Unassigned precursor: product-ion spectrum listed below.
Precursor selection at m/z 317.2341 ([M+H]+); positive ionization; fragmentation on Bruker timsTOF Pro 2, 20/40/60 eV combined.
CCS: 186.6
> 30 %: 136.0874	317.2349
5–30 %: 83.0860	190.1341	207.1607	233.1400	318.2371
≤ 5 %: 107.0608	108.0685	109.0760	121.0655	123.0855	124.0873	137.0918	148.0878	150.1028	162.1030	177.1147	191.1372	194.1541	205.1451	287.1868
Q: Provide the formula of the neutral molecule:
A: C18H28N4O
Q: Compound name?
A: 2-cyclopropyl-N-[1-(6-ethylpyrimidin-4-yl)piperidin-4-yl]-2-methylpropanamide
Q: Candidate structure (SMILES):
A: CCc1cc(N2CCC(NC(=O)C(C)(C)C3CC3)CC2)ncn1
